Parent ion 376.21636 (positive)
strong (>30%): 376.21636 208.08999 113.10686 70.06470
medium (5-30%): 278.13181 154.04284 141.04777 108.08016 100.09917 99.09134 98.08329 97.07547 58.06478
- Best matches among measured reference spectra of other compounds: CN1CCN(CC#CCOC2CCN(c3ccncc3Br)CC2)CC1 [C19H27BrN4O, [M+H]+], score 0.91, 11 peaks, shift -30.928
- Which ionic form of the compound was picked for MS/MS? [M+H]+
- Exact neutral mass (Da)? 375.2093
- Empirical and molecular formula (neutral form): C19H29N5OS
- SMILES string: C1(OCC#CCN2CCN(C)CC2)CCN(c2nc(C3CC3)ns2)CC1
- Instrument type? Orbitrap ID-X
- Energy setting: NCE 45
